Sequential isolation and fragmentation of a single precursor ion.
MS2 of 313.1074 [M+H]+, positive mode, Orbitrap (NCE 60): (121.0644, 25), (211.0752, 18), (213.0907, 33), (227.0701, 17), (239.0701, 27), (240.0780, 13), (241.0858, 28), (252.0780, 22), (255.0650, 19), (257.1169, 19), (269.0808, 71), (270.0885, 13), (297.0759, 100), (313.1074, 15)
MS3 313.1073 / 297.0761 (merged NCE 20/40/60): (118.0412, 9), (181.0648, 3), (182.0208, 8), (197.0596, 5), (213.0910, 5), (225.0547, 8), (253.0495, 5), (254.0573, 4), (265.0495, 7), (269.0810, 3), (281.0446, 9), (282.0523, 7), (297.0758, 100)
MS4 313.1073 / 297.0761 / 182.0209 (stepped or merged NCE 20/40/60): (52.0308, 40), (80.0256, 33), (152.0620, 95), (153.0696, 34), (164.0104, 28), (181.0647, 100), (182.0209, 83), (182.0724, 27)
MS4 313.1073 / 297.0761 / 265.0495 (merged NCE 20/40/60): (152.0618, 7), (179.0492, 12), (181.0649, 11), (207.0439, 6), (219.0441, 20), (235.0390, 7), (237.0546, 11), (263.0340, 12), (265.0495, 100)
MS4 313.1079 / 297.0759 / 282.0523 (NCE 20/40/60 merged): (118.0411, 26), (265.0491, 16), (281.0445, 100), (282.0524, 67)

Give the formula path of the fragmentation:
C18H17O5+, minus CH4 gives C17H13O5+, minus CH4O gives C16H9O4+
C18H17O5+, minus CH4 gives C17H13O5+, minus CH3 gives C16H10O5+
Elemental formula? C18H16O5. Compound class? Phenylpropanoids and polyketides > Isoflavonoids. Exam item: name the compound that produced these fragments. 4',6,7-Trimethoxyisoflavone. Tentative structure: COc1ccc(-c2coc3cc(OC)c(OC)cc3c2=O)cc1. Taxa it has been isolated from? Myroxylon peruiferum.
